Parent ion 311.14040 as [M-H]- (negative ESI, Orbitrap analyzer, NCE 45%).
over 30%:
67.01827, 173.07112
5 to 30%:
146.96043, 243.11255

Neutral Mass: 312.1474
Formula: C18H20N2O3
Precursor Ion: C18H19N2O3-
Fragments: 67.01827 C4H3O-
Groups: amide, benzene ring, furan
Smiles: CC(C)C(=O)N1CCCc2ccc(NC(=O)c3ccco3)cc21
